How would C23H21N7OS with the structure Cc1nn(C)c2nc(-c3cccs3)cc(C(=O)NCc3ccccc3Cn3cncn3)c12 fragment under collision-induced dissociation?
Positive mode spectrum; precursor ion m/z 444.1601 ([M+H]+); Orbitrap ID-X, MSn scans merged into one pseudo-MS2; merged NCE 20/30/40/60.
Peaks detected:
m/z 44.979  16; 51.023  7; 53.039  24; 78.034  4; 89.039  5 C7H5+; 91.054  4 C7H7+; 97.011  80; 109.011  3; 118.065  10 C8H8N+; 146.006  19; 160.021  6; 184.087  4; 187.032  9; 212.028  4 C11H6N3S+; 213.036  7; 227.051  6; 228.059  100 C12H10N3S+; 256.054  41 C13H10N3OS+; 346.101  8 C20H16N3OS+; 375.127  7 C21H19N4OS+
